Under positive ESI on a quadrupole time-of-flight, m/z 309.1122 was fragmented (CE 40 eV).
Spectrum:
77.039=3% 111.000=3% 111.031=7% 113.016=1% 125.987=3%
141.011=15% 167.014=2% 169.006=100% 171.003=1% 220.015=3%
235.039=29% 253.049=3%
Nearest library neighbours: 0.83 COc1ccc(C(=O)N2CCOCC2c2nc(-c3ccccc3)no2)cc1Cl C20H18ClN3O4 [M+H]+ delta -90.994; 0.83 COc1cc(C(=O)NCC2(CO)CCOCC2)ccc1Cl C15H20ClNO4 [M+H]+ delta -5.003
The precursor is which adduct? [M+H]+
Formula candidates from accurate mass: C14H17ClN4O2 (+3.0 ppm), C8H19ClF2N4O4 (-4.4 ppm), C11H20F4O3S (-6.5 ppm), C9H14F6N4O (-7.3 ppm), C10H21N4O3PS (-7.4 ppm); 52 CHNOPSFCl formulas within 10 ppm
From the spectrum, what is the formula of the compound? C14H17ClN4O2
Can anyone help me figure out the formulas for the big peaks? 253.049 C10H10ClN4O2+; 235.039 C10H8ClN4O+; 169.006 C8H6ClO2+; 141.011 C7H6ClO+; 111.031 C3H3N4O+; 111.000 C6H4Cl+; 77.039 C6H5+
Can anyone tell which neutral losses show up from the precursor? C4H8 (butene) to 253.049
Does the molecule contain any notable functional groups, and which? amide, methoxy, benzene ring, aryl chloride
Putative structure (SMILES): COc1cc(C(=O)Nc2ncnn2C(C)(C)C)ccc1Cl
